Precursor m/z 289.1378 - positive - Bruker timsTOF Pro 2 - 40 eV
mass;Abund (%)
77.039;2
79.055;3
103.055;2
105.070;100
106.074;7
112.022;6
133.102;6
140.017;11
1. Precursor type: [M+H]+
2. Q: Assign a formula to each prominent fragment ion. 140.017 C6H6NOS+, 112.022 C5H6NS+, 105.070 C8H9+
3. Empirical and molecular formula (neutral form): C16H20N2OS
4. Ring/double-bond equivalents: 8
5. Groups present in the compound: amide; benzene ring; thiazole
6. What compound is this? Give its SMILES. CCC(NC(=O)CCc1nccs1)c1ccc(C)cc1
